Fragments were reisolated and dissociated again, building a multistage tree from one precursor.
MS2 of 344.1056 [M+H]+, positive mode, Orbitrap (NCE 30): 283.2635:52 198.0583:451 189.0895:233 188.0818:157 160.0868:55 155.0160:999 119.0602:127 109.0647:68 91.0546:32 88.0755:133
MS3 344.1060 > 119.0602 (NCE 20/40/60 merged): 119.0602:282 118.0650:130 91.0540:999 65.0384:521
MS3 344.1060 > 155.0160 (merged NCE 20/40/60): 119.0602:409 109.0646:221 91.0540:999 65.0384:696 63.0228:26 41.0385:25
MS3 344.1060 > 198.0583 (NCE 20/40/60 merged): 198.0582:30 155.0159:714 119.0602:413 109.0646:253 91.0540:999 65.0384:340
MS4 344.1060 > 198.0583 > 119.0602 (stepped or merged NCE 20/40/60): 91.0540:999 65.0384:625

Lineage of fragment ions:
C17H18N3O3S+ -(C10H11NO3S)-> C7H7N2+
C17H18N3O3S+ -(C10H11N3O)-> C7H7O2S+
C17H18N3O3S+ -(C8H6N2O)-> C9H12NO2S+
Formula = C17H17N3O3S
Smiles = Cc1ccc(S(=O)(=O)N(C)Cc2nc(-c3ccccc3)no2)cc1
Name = N,4-dimethyl-N-[(3-phenyl-1,2,4-oxadiazol-5-yl)methyl]benzenesulfonamide
